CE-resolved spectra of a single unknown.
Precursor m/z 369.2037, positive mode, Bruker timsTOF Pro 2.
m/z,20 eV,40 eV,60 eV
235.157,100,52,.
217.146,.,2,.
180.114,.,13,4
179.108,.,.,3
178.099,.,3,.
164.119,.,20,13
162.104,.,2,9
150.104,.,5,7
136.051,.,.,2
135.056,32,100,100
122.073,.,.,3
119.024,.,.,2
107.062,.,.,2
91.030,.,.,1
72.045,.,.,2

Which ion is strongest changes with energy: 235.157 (C12H19N4O+) at the low end, 135.056 (C7H7N2O+) at the high end.
Question: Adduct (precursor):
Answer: [M+H]+
Question: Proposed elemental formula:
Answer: C19H24N6O2
Question: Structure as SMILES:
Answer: C1CCCN1c1nccc(C2CN(C(=O)Nc3ccnc(C)c3)CCO2)n1
